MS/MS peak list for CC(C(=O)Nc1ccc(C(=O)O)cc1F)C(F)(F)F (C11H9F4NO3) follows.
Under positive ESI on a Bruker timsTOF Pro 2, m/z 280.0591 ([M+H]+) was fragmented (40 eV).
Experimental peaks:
77.0194 (12, C3H3F2+), 83.0291 (8), 97.0256 (11, C3H4F3+), 106.0287 (57, C6H4NO+), 110.0404 (39, C6H5FN+), 112.0558 (26, C6H7FN+), 125.0209 (10, C4H4F3O+), 126.0353 (60, C6H5FNO+), 134.0235 (10, C7H4NO2+), 138.0364 (22), 154.0308 (100), 243.0479 (9, C11H8F3NO2+)
Collision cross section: 153.8
